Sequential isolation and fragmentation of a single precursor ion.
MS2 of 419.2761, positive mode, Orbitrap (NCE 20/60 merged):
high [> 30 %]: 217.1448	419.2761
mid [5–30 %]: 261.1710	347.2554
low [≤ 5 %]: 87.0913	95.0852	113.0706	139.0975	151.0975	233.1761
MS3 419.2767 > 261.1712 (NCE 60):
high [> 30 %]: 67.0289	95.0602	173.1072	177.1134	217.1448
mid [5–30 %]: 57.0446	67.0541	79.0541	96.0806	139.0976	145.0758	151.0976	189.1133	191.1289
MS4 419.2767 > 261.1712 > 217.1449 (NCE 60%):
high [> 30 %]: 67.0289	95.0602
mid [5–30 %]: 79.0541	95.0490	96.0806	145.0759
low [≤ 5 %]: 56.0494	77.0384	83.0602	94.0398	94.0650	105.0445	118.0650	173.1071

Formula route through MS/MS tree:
C21H35N6O3+ -(C7H14N2O2)-> C14H21N4O+ -(C2H4O)-> C12H17N4+
Adduct: [M+H]+
Formula: C21H34N6O3
Smiles: CCNc1cc(N2CCCC(CCC(=O)N3CCN(C(=O)OCC)CC3)C2)ncn1
